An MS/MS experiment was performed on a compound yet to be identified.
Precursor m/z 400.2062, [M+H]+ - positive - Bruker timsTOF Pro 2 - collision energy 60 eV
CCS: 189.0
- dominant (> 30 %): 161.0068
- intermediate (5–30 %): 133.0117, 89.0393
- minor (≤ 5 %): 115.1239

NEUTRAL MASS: 399.1980
PRECURSOR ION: C22H30N3O2S+
FRAGMENTS: 161.0068 C9H5OS+, 133.0117 C8H5S+, 115.1239 C6H15N2+
FORMULA: C22H29N3O2S
RDBE: 10
GROUPS: amide; tertiary amine; benzene ring; piperidine; piperazine; thiophene
SMILES: CCN1CCN(C(=O)CC2CCN(C(=O)c3csc4ccccc34)CC2)CC1
